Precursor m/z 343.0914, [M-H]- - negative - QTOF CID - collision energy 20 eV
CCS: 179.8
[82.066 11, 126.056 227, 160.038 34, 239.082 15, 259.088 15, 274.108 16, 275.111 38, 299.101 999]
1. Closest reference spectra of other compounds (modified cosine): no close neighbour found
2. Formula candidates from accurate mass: C15H15F3N2O4 (+0.8 ppm), C20H18ClFO2 (+2.2 ppm), C15H18F2N2O3S (-5.6 ppm), C17H16N2O6 (-6.3 ppm), C8H18F2N8OS2 (-7.6 ppm); 95 CHNOPSFCl formulas within 10 ppm
3. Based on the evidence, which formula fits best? C15H15F3N2O4
4. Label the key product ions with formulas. 299.101 C14H14F3N2O2-, 160.038 C7H5F3N-, 126.056 C6H8NO2-
5. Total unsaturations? 8
6. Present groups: carboxylic acid; amide; lactam; benzene ring; trifluoromethyl
7. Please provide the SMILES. C1CN(c2ccccc2C(F)(F)F)C(=O)C1NC(=O)C(C)C(=O)O
8. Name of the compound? 2-methyl-2-({2-oxo-1-[2-(trifluoromethyl)phenyl]pyrrolidin-3-yl}carbamoyl)acetic acid
